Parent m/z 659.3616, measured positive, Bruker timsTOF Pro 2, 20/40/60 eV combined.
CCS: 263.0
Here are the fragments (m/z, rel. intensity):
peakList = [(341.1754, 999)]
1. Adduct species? [2M+Na]+
2. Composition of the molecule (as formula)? C17H23FN4O
